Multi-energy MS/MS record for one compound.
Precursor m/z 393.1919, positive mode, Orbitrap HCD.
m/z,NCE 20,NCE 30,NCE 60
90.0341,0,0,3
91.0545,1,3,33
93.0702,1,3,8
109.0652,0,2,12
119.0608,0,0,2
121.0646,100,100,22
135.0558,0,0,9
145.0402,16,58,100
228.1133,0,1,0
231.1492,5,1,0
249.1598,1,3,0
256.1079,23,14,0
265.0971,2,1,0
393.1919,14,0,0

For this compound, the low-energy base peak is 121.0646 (C8H9O+) and the high-energy base peak is 145.0402 (C8H5N2O+).
adduct: [M+H]+
fragments: 256.1079 C14H14N3O2+, 145.0402 C8H5N2O+, 121.0646 C8H9O+, 109.0652 C7H9O+, 91.0545 C7H7+
formula: C22H24N4O3
smiles: COc1ccccc1CNC(=O)C1CCCN(C(=O)c2ccc3[nH]ncc3c2)C1
